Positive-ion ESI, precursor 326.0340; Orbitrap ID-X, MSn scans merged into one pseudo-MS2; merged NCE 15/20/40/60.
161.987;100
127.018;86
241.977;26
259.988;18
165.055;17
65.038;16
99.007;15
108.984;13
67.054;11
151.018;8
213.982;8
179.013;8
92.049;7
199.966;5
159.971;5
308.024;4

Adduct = [M+H]+
Candidate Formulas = C15H13Cl2NO3 (-1.6 ppm), C6H15Cl2FN5O3P (-2.0 ppm), C14H5ClFN7 (-3.6 ppm), C8H13Cl2N7OS (-3.7 ppm), C11H14ClFNO5P (-4.6 ppm); 41 CHNOPSFCl formulas within 5 ppm
Formula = C15H13Cl2NO3
Rdbe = 9
Smiles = C12C=CC(C1)C(C(=O)O)C2C(=O)Nc1ccc(Cl)c(Cl)c1
